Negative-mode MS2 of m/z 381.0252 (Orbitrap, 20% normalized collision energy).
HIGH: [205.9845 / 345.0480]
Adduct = [M+Cl]-
Neutral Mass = 346.0558
Formula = C15H14N4O2S2
Fragments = 345.0480 C15H13N4O2S2-; 205.9845 C8H4N3S2-
Neutral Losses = ClH (hydrogen chloride) to 345.0480
Rdbe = 11
Smiles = C=CC1OCCC1NC(=O)Nc1nc2ccc3scnc3c2s1
